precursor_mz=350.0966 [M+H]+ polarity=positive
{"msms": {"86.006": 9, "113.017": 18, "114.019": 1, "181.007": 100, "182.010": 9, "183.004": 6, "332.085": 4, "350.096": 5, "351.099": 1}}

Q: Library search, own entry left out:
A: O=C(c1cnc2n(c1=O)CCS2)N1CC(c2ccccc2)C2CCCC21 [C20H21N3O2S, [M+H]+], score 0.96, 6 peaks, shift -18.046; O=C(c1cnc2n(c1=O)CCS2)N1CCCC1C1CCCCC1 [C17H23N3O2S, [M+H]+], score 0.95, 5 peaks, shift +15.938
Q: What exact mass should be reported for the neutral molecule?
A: 349.0885
Q: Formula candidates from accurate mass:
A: C19H15N3O2S (+2.4 ppm), C17H20NO3PS (-2.4 ppm), C19H12FN3O3 (+8.7 ppm); 99 CHNOPSFCl formulas within 10 ppm
Q: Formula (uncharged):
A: C19H15N3O2S
Q: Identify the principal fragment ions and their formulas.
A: 332.085 C19H14N3OS+, 181.007 C7H5N2O2S+, 113.017 C4H5N2S+
Q: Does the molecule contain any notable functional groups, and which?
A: amide; thioether; benzene ring; pyrimidine
Q: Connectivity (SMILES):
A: O=C(Nc1ccccc1-c1ccccc1)c1cnc2n(c1=O)CCS2
Q: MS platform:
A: Bruker timsTOF Pro 2
Q: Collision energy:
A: 20/40/60 eV combined
Q: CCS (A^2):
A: 179.0
